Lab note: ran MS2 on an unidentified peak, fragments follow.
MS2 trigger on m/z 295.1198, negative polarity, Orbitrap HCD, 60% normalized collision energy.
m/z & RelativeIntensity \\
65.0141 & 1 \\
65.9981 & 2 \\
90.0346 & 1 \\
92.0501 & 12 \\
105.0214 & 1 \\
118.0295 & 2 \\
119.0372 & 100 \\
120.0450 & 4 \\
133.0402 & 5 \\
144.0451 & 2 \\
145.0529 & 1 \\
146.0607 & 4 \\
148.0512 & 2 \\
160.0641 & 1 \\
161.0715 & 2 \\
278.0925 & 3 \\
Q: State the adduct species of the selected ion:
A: [M-H]-
Q: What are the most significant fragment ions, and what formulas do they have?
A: 278.0925 C16H12N3O2-; 146.0607 C9H8NO-; 133.0402 C7H5N2O-; 120.0450 C7H6NO-; 92.0501 C6H6N-
Q: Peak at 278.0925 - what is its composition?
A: C16H12N3O2-
Q: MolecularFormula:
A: C16H16N4O2
Q: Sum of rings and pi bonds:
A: 11
Q: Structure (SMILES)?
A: Cc1cc(N=Nc2ccc3c(c2)CCC(=O)N3)c(N)cc1O
